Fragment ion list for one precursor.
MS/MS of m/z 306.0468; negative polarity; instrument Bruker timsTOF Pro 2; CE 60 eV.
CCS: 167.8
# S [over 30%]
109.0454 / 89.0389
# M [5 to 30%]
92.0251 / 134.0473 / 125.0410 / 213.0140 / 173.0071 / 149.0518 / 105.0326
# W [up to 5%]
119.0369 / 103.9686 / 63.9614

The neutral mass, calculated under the [M-H]- assumption, is 306.0468 + 1.0073 = 307.0541 Da.
62 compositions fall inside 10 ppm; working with C12H10FN5O2S (+0.5 ppm; RDBE 10).
Annotated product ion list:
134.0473 C5H4N5-, loss of C7H5FO2S
109.0454 C7H6F-, loss of C5H3N5O2S
89.0389 C7H5-, loss of C5H4FN5O2S
Interpreted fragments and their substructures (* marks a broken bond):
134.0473 *Nc1nc2ncccn2n1
109.0454 *c1ccc(C)c(F)c1
89.0389 *c1ccc(C)c(*)c1
Record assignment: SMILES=Cc1ccc(S(=O)(=O)Nc2nc3ncccn3n2)cc1F; formula=C12H10FN5O2S
